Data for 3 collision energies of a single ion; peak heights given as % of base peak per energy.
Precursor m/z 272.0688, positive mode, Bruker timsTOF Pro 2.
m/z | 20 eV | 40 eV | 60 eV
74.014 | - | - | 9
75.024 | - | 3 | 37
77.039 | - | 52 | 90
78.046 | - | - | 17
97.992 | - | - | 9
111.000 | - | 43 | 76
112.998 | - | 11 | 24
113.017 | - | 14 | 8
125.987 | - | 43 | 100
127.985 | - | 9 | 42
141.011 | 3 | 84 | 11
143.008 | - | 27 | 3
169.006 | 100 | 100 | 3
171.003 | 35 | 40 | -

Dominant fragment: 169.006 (C8H6ClO2+) at low energy, 125.987 (C6H3ClO+) at high energy.
Q: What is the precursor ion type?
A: [M+H]+
Q: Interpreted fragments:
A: 169.006 C8H6ClO2+; 141.011 C7H6ClO+; 125.987 C6H3ClO+; 113.017 C6H6Cl+; 111.000 C6H4Cl+; 78.046 C6H6+; 77.039 C6H5+; 75.024 C6H3+
Q: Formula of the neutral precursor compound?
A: C12H14ClNO4
Q: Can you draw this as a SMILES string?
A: CCN(CC(=O)O)C(=O)c1ccc(Cl)c(OC)c1
Q: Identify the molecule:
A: 2-[1-(4-chloro-3-methoxyphenyl)-N-ethylformamido]acetic acid
